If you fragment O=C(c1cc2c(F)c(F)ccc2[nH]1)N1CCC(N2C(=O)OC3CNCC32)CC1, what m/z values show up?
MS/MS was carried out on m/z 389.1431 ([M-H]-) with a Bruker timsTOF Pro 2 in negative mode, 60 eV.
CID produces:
BIG PEAKS, above 30% of base peak: 127.051 151.024 152.032
MID-SIZE PEAKS, 5-30%: 207.037 261.086
SMALL PEAKS, below 5%: 179.017 195.037
